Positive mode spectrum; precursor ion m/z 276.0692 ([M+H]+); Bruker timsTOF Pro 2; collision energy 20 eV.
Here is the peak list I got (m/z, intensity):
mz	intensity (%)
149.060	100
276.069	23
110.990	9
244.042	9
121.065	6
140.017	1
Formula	C14H13NO3S
Groups	ester; amide; methoxy; benzene ring; thiophene
Smiles	COC(=O)c1ccc(CNC(=O)c2ccsc2)cc1
